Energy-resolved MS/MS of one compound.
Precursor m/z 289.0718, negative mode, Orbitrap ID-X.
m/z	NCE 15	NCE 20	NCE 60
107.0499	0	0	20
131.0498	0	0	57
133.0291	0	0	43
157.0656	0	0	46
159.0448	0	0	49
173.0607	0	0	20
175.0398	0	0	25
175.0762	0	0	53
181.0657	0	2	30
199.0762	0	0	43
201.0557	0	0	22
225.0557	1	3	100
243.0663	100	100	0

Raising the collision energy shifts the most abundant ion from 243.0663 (C14H11O4-) to 225.0557 (C14H9O3-).
{"adduct": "[M+HCOO]-", "formula": "C14H12O4", "class": "Phenylpropanoids and polyketides / Stilbenes", "smiles": "Oc1cc(O)cc(C=Cc2c(O)cccc2O)c1", "name": "Gnetol", "main_genus": "Gnetum"}
